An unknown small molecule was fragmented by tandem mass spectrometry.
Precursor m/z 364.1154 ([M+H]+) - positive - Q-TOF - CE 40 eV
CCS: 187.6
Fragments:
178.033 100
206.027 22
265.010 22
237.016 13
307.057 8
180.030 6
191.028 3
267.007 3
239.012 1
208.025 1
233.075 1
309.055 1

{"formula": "C17H21N3O2S2", "smiles": "C=CCNC(=O)CSc1nc2sc3c(c2c(=O)n1CCC)CCC3"}
